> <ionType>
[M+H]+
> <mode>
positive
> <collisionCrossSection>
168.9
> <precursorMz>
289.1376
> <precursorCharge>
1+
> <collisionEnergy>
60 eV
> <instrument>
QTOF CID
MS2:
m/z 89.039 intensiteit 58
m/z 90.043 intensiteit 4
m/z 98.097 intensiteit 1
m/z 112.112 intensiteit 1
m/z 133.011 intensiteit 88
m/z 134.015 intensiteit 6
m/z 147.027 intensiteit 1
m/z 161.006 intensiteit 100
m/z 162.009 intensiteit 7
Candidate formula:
C16H20N2OS
Putative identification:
N-[2-(pyrrolidin-1-yl)propyl]-1-benzothiophene-2-carboxamide
Putative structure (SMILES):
CC(CNC(=O)c1cc2ccccc2s1)N1CCCC1
